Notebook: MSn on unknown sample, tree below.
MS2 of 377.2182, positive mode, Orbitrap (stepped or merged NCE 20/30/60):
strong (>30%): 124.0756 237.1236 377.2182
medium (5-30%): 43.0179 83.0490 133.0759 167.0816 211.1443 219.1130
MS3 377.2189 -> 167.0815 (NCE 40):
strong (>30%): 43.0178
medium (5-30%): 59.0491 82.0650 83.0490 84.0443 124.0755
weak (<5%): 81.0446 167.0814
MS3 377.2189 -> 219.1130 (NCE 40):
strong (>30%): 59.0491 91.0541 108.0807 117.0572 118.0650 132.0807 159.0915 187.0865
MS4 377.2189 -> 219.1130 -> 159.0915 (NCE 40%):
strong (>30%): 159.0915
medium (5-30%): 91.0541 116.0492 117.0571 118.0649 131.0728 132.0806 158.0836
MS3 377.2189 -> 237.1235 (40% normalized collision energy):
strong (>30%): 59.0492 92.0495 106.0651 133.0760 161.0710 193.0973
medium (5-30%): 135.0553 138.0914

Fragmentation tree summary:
C19H29N4O4+ -(C11H18N2O2)-> C8H11N2O2+
C19H29N4O4+ -(C7H14N2O2)-> C12H15N2O2+ -(C2H4O2)-> C10H11N2+
C19H29N4O4+ -(C7H12N2O)-> C12H17N2O3+
{"adduct": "[M+H]+", "formula": "C19H28N4O4", "smiles": "O1C(C)Cc2c(nn(CCOC)c2C(=O)NCCc2nc(C)oc2C)C1C"}
